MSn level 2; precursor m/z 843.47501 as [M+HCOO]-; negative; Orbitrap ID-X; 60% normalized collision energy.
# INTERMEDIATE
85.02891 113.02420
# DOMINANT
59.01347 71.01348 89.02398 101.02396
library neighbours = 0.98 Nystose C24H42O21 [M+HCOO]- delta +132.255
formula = C42H70O14
fragments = 113.02420 C5H5O3-; 101.02396 C4H5O3-; 89.02398 C3H5O3-; 71.01348 C3H3O2-; 59.01347 C2H3O2-
smiles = C1(OCC(C)=CCCC(CO)C2CCC3(C)C4CCC5C(C)(C)C(OC6OC(CO)C(O)C(O)C6O)CC(O)C56CC46CCC23C)OC(CO)C(O)C(O)C1O
